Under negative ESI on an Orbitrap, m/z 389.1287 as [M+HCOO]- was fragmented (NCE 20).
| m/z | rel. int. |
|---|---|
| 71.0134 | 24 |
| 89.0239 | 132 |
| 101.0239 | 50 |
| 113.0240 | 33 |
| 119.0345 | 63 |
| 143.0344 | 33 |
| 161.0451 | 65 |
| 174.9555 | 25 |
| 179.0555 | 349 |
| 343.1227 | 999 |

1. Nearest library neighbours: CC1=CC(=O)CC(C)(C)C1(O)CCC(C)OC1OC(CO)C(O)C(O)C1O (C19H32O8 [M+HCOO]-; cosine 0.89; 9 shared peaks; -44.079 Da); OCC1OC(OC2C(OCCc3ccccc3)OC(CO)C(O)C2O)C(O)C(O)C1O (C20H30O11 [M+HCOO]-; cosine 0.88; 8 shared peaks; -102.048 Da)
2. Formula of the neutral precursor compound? C12H24O11
3. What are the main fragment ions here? 343.1227 C12H23O11-, 179.0555 C6H11O6-, 161.0451 C6H9O5-, 119.0345 C4H7O4-, 89.0239 C3H5O3-
4. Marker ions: 113.0240 = hexuronic-acid or hexose ring fragment
5. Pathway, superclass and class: Carbohydrates > Saccharides > Disaccharides
6. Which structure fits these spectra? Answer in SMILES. OCC(O)C(O)C(OC1OC(CO)C(O)C(O)C1O)C(O)CO
